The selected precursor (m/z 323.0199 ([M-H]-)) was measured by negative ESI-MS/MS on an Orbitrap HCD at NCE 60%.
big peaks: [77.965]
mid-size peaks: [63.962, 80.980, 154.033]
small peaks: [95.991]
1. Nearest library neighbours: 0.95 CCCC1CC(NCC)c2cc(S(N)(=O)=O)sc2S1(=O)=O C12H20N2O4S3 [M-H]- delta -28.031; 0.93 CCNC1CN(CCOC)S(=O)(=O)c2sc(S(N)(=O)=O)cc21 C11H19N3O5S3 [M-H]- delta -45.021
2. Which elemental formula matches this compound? C10H16N2O4S3
3. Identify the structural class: Organoheterocyclic compounds > Thiophenes > 2,3,5-trisubstituted thiophenes
4. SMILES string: S1(=O)(=O)c2sc(S(N)(=O)=O)cc2C(NCC)CC1C
5. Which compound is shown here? dorzolamide
